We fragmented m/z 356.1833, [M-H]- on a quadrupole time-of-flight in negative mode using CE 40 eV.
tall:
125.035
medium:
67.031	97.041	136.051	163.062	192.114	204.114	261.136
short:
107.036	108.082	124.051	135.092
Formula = C17H23N7O2
Smiles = CNC(=O)C1Cn2c(C)nnc2CN1C(=O)c1ccnn1C1CCCC1
